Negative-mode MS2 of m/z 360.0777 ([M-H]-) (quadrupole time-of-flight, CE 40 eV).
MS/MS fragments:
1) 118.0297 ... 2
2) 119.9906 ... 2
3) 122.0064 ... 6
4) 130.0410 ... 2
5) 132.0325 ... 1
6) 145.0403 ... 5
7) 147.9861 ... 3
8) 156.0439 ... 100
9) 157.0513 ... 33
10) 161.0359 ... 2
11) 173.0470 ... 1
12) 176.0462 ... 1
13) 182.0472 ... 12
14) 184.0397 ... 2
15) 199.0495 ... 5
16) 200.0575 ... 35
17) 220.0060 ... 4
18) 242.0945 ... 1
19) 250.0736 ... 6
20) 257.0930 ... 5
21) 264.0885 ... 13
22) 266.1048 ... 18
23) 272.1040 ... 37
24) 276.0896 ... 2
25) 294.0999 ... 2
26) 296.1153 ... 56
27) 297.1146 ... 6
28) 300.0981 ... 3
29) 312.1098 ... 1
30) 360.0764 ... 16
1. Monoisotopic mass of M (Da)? 361.0845
2. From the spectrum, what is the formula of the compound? C15H15N5O4S
3. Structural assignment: O=S1(=O)Nc2ncnn2-c2ccc(C(=O)NC3C=CC(CO)C3)cc21
